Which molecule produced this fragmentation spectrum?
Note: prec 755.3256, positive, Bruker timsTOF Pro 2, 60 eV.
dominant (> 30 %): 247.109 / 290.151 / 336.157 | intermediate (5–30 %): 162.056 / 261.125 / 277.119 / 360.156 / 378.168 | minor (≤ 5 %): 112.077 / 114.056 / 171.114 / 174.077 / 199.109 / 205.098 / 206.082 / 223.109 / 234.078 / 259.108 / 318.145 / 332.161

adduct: [2M+H]+
formula: C18H23N3O6
smiles: CNC(=O)c1cccc(C(=O)N2CCOC(CN(CC(=O)O)C(C)=O)C2)c1
